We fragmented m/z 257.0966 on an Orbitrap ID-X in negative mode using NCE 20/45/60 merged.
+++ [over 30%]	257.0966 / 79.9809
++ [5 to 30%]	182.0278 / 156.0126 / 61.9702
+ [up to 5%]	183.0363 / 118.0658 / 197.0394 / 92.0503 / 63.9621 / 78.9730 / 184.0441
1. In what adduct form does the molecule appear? [M-H]-
2. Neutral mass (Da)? 258.1038
3. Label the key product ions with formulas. 182.0278 C8H8NO2S-, 156.0126 C6H6NO2S-, 79.9809 H2NO2S-
4. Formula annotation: C11H18N2O3S
5. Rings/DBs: 4
6. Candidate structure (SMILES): CC(O)CNC(C)c1cccc(S(N)(=O)=O)c1
